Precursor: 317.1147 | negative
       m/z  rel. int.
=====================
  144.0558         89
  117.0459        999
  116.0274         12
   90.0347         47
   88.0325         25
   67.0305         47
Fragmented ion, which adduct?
[M-H]-
Candidate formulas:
C17H14N6O (-2.9 ppm), C12H25F2O3PS (-3.2 ppm), C13H25ClF2O2S (-3.8 ppm), C11H19ClF4N4 (-4.6 ppm); 57 CHNOPSFCl formulas within 10 ppm
Molecular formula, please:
C17H14N6O
Assigned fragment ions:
144.0558 C8H6N3-, 117.0459 C7H5N2-, 67.0305 C3H3N2-
Compound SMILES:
O=C(NCc1ccnc(-n2cccn2)c1)c1n[nH]c2ccccc12
Instrument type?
Bruker timsTOF Pro 2
Collision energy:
60 eV
CCS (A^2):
181.7
